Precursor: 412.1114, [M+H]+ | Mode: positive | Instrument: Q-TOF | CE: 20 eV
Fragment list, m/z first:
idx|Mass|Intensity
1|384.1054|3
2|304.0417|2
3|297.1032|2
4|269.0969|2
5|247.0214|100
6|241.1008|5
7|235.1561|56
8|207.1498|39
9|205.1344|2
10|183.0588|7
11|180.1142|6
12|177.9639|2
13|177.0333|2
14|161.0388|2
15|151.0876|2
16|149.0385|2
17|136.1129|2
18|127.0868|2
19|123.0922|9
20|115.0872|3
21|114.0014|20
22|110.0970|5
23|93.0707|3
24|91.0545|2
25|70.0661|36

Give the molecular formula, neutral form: C16H21N5O4S2
Product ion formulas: 235.1561 C12H19N4O+, 207.1498 C12H19N2O+, 123.0922 C7H11N2+, 114.0014 C4H4NOS+, 70.0661 C4H8N+
Which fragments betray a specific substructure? 70.0661 = pyrrolinium (proline/pyrrolidine immonium)
Best-matching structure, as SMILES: C1CCC(C(=O)NCCC2(CCC#C)N=N2)N1S(=O)(=O)c1sc(=O)[nH]c1C
